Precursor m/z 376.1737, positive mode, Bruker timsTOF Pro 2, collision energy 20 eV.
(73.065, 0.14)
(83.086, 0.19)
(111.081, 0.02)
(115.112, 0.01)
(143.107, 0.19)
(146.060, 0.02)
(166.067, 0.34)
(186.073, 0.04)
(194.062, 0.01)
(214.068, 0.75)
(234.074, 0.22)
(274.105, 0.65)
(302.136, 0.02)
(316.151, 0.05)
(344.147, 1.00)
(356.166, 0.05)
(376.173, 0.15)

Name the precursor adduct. [M+H]+. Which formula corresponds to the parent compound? C18H24F3NO4. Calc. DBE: 6. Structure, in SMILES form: COC(=O)C(C)(C)C(C)(C)NC(=O)C(C)Oc1ccccc1C(F)(F)F. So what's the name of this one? methyl 2,2,3-trimethyl-3-{2-[2-(trifluoromethyl)phenoxy]propanamido}butanoate.
